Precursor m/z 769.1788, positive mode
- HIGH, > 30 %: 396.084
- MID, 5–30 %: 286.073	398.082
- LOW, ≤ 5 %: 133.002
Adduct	[2M+Na]+
Neutral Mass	373.0942
Formula	C17H16ClN5O3
Smiles	O=C(Nc1ccon1)N1CCCC(c2nc(-c3ccc(Cl)cc3)no2)C1
Instrument	Bruker timsTOF Pro 2
Collision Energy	20/40/60 eV combined
Ccs	256.4
